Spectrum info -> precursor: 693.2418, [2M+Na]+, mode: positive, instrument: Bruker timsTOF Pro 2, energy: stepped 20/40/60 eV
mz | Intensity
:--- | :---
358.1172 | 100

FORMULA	C19H17N3O3
